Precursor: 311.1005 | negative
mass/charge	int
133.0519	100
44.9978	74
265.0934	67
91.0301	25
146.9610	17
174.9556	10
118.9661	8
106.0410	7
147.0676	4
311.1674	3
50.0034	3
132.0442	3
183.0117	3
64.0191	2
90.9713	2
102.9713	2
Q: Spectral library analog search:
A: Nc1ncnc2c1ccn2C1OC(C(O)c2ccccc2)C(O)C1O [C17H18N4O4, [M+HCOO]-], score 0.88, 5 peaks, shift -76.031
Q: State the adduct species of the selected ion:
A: [M+HCOO]-
Q: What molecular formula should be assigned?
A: C11H14N4O4
Q: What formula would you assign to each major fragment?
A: 265.0934 C11H13N4O4-; 147.0676 C7H7N4-; 133.0519 C6H5N4-
Q: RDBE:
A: 7
Q: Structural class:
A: Pyrrolopyrimidine nucleosides and nucleotides
Q: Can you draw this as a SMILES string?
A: Nc1ncnc2c1ccn2C1OC(CO)C(O)C1O
Q: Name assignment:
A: tubercidin
Q: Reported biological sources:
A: Streptomyces tubercidicus, Plectonema radiosum, Hassallia byssoidea, Streptomyces sparsogenes
Q: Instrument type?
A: Orbitrap ID-X, MSn scans merged into one pseudo-MS2
Q: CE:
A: stepped or merged NCE 15/20/40/60
